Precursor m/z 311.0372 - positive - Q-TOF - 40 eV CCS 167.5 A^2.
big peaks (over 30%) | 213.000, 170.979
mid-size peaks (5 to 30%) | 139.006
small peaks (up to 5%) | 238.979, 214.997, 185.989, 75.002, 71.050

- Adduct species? [M+H]+
- Formula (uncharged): C12H11ClN4O2S
- Annotate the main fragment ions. 71.050 C4H7O+
- Number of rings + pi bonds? 9
- Structure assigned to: (2R)-N-[3-(3-chloropyridin-2-yl)-1,2,4-thiadiazol-5-yl]oxolane-2-carboxamide
- 2D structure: O=C(Nc1nc(-c2ncccc2Cl)ns1)C1CCCO1
